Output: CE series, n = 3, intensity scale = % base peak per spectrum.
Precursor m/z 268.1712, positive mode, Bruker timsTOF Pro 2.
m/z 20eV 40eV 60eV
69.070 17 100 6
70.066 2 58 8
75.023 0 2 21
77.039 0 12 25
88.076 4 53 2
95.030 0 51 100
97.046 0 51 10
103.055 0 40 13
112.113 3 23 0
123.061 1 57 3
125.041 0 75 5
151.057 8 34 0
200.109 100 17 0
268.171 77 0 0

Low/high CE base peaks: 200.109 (C10H15FNO2+) / 95.030 (C6H4F+).
Adduct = [M+H]+
Fragments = 200.109 C10H15FNO2+; 151.057 C9H8FO+; 125.041 C7H6FO+; 123.061 C8H8F+; 112.113 C7H14N+; 97.046 C6H6F+; 95.030 C6H4F+; 88.076 C4H10NO+
Formula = C15H22FNO2
Smiles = c1cc(OCC(O)CN(C)C(C)C2CC2)ccc1F
